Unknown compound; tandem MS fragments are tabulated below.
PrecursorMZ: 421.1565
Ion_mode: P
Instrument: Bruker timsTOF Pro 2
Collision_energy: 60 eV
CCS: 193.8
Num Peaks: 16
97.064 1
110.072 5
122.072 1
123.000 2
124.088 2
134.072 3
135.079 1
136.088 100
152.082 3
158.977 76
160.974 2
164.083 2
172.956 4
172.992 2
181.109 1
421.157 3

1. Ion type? [M+H]+
2. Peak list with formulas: 158.977 C7H5Cl2+; 136.088 C7H10N3+; 110.072 C5H8N3+
3. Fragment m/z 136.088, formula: C7H10N3+
4. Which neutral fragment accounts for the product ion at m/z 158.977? C14H22N4O
5. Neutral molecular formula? C21H26Cl2N4O
6. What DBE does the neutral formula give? 10
7. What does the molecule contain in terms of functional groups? amide; benzene ring; aryl chloride
8. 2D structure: Cc1nnc2n1CC(C(=O)NCC1(c3ccc(Cl)cc3Cl)CCCCC1)CC2
